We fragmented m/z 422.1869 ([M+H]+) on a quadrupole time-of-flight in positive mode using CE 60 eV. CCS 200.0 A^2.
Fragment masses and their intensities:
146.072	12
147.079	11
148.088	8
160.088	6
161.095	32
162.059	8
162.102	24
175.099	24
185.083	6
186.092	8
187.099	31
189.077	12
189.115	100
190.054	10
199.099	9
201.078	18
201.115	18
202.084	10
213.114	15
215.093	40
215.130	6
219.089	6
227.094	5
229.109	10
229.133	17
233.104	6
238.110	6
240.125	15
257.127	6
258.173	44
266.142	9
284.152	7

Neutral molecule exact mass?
421.1784
Which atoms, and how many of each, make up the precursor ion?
C19H28N5O4S+
Which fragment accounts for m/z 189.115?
C10H13N4+
What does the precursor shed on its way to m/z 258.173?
C5H8O4S
Deduce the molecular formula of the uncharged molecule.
C19H27N5O4S
Please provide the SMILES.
CCOC(=O)c1cnc2c(c(C)nn2C)c1N1CCN(C2CCS(=O)(=O)C2)CC1
